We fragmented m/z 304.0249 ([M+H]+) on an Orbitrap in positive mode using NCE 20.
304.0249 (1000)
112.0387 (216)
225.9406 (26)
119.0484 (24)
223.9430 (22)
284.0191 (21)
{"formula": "C12H8F3NO3S", "smiles": "O=S(=O)(c1cccc(C(F)(F)F)c1)c1ccc(O)cn1", "name": "6-{[3-(trifluoromethyl)phenyl]sulfonyl}-3-pyridinol"}
